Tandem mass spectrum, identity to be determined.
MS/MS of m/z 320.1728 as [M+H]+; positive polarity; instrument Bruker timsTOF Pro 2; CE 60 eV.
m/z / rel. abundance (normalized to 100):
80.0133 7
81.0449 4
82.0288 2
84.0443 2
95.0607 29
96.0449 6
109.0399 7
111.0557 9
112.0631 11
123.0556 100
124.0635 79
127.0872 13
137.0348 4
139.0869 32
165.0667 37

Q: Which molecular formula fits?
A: C15H21N5O3
Q: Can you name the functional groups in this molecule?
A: amide; methoxy; pyrazole
Q: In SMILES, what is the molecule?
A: COc1c(CNC(=O)c2nn3c(c2C)OCCC3)c(C)nn1C
